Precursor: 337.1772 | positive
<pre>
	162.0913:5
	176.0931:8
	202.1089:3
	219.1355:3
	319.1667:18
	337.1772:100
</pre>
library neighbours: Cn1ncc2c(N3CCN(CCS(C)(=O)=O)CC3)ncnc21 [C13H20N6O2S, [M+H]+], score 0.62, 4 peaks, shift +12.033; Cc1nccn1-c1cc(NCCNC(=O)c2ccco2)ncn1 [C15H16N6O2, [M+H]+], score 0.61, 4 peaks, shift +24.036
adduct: [M+H]+
formula: C18H20N6O
smiles: n1(-c2cc(NCCNC(=O)Cc3ccccc3)nc(C)n2)cccn1
instrument: Orbitrap ID-X
collision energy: 20% (normalized)
